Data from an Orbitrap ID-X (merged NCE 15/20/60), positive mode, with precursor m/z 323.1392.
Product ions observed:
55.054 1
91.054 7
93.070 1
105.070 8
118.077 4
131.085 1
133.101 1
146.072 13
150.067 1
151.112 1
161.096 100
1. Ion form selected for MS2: [M+H]+
2. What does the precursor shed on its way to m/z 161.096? C8H6N2O2
3. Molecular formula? C19H18N2O3
4. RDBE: 12
5. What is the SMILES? CC(C)(C)c1ccc(C(=O)NN2C(=O)c3ccccc3C2=O)cc1
6. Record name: 4-tert-butyl-N-(1,3-dioxo-1,3-dihydro-2H-isoindol-2-yl)benzamide
